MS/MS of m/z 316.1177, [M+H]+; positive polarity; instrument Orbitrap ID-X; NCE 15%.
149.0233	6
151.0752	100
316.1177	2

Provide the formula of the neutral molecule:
C17H17NO5
Annotate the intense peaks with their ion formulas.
151.0752 C9H11O2+; 149.0233 C8H5O3+
Report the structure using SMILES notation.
COc1ccc(CNC(=O)c2ccc3c(c2)OCO3)c(OC)c1
